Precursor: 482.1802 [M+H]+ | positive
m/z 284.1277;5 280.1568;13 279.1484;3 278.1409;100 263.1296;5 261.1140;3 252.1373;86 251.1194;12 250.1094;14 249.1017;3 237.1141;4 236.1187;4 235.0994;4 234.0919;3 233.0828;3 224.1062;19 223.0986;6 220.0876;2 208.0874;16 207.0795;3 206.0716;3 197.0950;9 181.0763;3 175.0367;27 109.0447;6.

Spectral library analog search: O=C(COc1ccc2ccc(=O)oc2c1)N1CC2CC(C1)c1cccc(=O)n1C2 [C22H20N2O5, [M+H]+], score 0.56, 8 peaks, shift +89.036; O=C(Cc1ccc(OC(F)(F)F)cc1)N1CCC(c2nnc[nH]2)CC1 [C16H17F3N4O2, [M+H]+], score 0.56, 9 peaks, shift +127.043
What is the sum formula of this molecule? C25H22F3N5O2
Suggested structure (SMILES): CCn1cc(-c2ccc3c(c2)CCN3C(=O)Cc2cccc(OC(F)(F)F)c2)c2c(N)ncnc21
Assigned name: RIPK1-IN-7
Instrument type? Orbitrap ID-X
CE: NCE 75
